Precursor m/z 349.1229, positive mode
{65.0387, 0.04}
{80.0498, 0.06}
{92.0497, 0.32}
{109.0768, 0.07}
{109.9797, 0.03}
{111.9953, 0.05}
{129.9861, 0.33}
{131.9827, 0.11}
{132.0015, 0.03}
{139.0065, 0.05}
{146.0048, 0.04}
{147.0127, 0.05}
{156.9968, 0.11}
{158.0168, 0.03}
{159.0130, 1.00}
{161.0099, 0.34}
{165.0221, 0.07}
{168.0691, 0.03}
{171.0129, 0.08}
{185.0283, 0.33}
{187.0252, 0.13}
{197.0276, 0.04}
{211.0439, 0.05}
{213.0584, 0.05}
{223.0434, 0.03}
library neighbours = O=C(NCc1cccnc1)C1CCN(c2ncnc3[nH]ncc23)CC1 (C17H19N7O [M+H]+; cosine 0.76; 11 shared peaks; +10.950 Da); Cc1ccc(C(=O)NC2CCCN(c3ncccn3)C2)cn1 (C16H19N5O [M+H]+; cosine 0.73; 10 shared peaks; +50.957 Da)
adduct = [M+H]+
formula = C17H18ClFN4O
precursor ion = C17H19ClFN4O+
fragments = 185.0283 C8H7ClFN2+; 159.0130 C6H5ClFN2+; 156.9968 C6H3ClFN2+; 129.9861 C5H2ClFN+; 92.0497 C6H6N+
smiles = O=C(NCc1cccnc1)C1CCN(c2ncc(Cl)cc2F)CC1
instrument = Bruker timsTOF Pro 2
collision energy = 60 eV
ccs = 178.1
